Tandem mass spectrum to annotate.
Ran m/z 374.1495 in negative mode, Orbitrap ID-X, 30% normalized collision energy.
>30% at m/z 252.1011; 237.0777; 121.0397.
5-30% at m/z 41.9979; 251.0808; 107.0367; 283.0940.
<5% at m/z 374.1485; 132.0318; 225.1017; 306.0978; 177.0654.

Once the [M-H]- adduct is accounted for, M = 374.1495 + 1.0073 = 375.1568 Da.
44 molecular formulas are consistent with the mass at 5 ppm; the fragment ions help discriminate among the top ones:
C15H18FN9O2 +0.1 ppm, 97%
C12H19F2N9O3 -3.0 ppm, 100%
C22H21N3O3 -4.0 ppm, 100%
C13H23FN7O3P -4.3 ppm, 100%
Coverage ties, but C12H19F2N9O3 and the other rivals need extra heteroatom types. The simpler C22H21N3O3 is right (-4.0 ppm; RDBE 14).
Major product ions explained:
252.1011 C16H14NO2-, loss of C6H6N2O
251.0808 C15H11N2O2-, loss of C7H9NO
237.0777 C15H11NO2-, loss of C7H9N2O
121.0397 C6H5N2O-, loss of C16H15NO2
41.9979 CNO-, loss of C21H20N2O2; cyanate
Here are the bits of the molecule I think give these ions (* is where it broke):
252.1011 *C(Cc1ccccc1)C(=O)Nc1ccc(OC)cc1
251.0808 *C(=O)C(Cc1ccccc1)NC(=O)c1cccnc1
237.0777 *Oc1ccc(NC(=O)C(*)Cc2ccccc2)cc1
121.0397 *NC(=O)c1cccnc1
Spectrum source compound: COc1ccc(NC(=O)C(Cc2ccccc2)NC(=O)c2cccnc2)cc1, C22H21N3O3.
